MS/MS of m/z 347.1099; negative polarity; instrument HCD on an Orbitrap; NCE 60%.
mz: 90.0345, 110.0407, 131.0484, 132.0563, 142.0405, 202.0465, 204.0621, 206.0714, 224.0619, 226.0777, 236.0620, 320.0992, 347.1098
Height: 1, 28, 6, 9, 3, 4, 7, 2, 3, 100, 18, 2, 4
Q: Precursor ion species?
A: [M-H]-
Q: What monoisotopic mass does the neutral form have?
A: 348.1187
Q: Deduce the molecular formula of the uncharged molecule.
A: C20H14F2N4
Q: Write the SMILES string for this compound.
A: c1cc(Nc2nc3ccccc3nc2Nc2ccc(F)cc2)ccc1F
